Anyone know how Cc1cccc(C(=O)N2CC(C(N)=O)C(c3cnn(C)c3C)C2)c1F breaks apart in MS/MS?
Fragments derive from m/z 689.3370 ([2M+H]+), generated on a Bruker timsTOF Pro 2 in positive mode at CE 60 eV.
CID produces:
SHORT (≤ 5 %):
162.101 [C9H12N3+] 163.088 180.113 [C9H14N3O+]
MEDIUM (5–30 %):
109.077 147.092 175.087 [C10H11N2O+] 345.172 [C18H22FN4O2+]
TALL (> 30 %):
137.040 [C8H6FO+]
Collision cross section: 269.8
